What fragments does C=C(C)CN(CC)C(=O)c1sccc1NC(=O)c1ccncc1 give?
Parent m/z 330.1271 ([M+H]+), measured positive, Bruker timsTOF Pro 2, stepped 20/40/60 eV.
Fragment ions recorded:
100.112 (3)(C6H14N+) 151.981 (7)(C6H2NO2S+) 203.028 (12)(C10H7N2OS+) 231.024 (100)(C11H7N2O2S+) 330.128 (4)(C17H20N3O2S+)
